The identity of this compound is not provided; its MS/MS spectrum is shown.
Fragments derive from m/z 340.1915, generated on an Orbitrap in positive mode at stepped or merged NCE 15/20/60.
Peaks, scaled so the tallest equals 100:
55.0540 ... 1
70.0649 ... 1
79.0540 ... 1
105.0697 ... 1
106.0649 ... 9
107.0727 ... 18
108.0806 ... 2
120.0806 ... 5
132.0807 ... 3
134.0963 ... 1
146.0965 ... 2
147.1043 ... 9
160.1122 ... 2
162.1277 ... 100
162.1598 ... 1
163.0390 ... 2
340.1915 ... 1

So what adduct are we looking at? [M+H]+. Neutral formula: C21H25NO3. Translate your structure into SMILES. COC(=O)c1ccc(C(=O)CC(Nc2ccc(C)cc2)C(C)C)cc1.
